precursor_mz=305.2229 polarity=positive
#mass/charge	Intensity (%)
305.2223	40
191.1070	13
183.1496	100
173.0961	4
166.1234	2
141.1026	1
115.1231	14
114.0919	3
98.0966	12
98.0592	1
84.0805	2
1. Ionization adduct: [M+H]+
2. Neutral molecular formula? C18H28N2O2
3. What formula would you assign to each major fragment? 191.1070 C12H15O2+, 183.1496 C10H19N2O+, 173.0961 C12H13O+, 115.1231 C6H15N2+, 98.0966 C6H12N+
4. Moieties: amide; primary amine; benzene ring; piperidine
5. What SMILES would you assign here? Cc1ccc(OCCCC(=O)N2CCC(N)CC2C)cc1C
6. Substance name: 1-(4-amino-2-methylpiperidin-1-yl)-4-(3,4-dimethylphenoxy)butan-1-one
7. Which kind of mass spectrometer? Bruker timsTOF Pro 2
8. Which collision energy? 20 eV
9. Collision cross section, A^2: 182.1
